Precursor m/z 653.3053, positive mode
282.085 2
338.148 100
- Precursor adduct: [2M+Na]+
- Give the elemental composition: C17H21N3O3
- Which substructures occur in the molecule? carboxylic acid; amide; benzene ring; pyrazole
- Proposed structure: Cc1cc(C(=O)NCc2cccc(C(=O)O)c2)nn1C(C)(C)C
- Instrument: Bruker timsTOF Pro 2
- Energy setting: stepped 20/40/60 eV
- CCS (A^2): 253.5
